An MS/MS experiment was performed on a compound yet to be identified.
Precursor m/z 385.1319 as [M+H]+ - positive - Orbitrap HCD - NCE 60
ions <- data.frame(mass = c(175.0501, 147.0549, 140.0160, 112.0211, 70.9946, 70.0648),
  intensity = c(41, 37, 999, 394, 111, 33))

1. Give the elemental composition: C19H20N4O3S
2. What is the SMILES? c1(-c2noc(C3CCCN3C(=O)c3sc(C)nc3C)n2)ccc(OC)cc1
3. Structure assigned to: 5-[1-(2,4-DIMETHYL-1,3-THIAZOLE-5-CARBONYL)PYRROLIDIN-2-YL]-3-(4-METHOXYPHENYL)-1,2,4-OXADIAZOLE
